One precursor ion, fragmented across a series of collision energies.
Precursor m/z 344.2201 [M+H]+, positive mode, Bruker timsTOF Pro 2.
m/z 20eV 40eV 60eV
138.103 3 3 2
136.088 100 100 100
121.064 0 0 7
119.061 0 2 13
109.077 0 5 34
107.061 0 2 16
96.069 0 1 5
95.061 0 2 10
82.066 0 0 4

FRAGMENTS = 136.088 C7H10N3+, 119.061 C7H7N2+, 109.077 C6H9N2+, 107.061 C6H7N2+, 95.061 C5H7N2+
FORMULA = C17H25N7O
SMILES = Cc1c(C2CN(Cc3cnc(N(C)C)nc3)CC2C(N)=O)cnn1C
